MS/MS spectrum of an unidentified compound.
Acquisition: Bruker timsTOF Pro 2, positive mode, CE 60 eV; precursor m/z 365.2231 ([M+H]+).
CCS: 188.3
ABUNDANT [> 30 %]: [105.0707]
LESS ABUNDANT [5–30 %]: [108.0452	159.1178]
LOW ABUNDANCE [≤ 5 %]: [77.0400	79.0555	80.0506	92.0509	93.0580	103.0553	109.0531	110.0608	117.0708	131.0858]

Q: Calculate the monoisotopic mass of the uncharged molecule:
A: 364.2151
Q: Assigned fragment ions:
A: 159.1178 C12H15+, 108.0452 C6H6NO+, 105.0707 C8H9+
Q: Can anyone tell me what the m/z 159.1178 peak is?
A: C12H15+
Q: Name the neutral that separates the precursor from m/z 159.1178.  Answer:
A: C11H14N2O2
Q: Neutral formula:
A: C23H28N2O2
Q: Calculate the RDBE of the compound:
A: 11
Q: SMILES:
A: O=C(N1CCC(OCc2ccncc2)C1)C1(c2cccc(C)c2)CCCC1
